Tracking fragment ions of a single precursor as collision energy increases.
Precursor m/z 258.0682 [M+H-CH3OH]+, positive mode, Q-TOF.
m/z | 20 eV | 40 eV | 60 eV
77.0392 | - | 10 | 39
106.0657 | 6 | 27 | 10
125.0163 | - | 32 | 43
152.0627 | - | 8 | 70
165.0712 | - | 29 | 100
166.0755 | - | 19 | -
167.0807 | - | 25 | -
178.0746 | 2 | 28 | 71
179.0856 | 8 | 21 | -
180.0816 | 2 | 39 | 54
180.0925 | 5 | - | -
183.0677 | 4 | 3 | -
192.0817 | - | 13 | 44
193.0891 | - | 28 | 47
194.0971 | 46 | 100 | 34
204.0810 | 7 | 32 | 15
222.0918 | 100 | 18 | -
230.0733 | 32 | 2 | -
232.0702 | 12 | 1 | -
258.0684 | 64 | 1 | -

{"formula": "C16H16ClNO2", "smiles": "COCc1cccc(NC(=O)Cc2ccccc2Cl)c1"}
